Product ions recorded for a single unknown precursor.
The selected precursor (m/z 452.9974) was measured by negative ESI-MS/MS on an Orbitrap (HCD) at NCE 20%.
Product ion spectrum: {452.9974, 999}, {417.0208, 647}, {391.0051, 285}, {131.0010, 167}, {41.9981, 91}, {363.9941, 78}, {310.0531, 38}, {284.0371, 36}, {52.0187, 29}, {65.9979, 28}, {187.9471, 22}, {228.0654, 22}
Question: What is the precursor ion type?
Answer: [M-H]-
Question: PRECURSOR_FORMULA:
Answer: C18H14ClN2O6S2-
Question: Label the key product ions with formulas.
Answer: 417.0208 C18H13N2O6S2-
Question: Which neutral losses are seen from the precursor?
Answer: ClH (hydrogen chloride) to 417.0208
Question: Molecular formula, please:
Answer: C18H15ClN2O6S2
Question: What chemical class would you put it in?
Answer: Organoheterocyclic compounds > Benzodioxoles
Question: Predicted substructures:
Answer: ketone; aniline nitrogen; sulfonamide; benzene ring; thiophene; aryl chloride
Question: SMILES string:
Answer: Cc1cc2c(cc1CC(=O)c1sccc1S(=O)(=O)Nc1onc(C)c1Cl)OCO2
Question: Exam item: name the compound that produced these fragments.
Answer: Sitaxsentan
